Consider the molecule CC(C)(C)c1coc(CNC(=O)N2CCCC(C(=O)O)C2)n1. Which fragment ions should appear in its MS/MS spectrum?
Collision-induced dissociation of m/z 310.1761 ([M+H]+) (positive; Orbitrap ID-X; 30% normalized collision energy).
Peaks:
[181.0973 100] <C9H13N2O2+>,[130.0861 63] <C6H12NO2+>,[138.0912 36] <C8H12NO+>,[128.0704 20] <C6H10NO2+>,[112.0755 8] <C6H10NO+>,[84.0805 8] <C5H10N+>,[110.0962 5] <C7H12N+>,[174.0762 4]
